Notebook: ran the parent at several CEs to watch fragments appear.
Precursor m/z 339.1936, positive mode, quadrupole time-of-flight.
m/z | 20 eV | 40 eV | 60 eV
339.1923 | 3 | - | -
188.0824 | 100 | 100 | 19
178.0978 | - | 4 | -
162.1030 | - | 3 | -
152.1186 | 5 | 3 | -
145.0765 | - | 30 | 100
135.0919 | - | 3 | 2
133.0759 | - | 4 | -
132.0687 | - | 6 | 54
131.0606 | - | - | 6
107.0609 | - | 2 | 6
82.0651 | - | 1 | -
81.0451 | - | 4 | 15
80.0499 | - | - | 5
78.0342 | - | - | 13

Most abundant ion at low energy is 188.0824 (C10H10N3O+); at high energy it is 145.0765 (C9H9N2+).
1. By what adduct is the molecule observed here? [M+H]+
2. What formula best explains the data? C18H22N6O
3. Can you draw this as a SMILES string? O=C(NCCc1cn2ccccc2n1)N1CCCCC1c1cn[nH]c1
4. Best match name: N-(2-{imidazo[1,2-a]pyridin-2-yl}ethyl)-2-(1H-pyrazol-4-yl)piperidine-1-carboxamide
